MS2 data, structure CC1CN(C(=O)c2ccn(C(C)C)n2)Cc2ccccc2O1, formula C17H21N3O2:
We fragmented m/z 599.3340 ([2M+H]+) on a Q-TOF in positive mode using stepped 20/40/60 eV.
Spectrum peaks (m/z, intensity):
m/z (Th)|RelativeIntensity
95.0239|3
137.0711|8
194.1288|30
300.1702|100
Collision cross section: 227.9
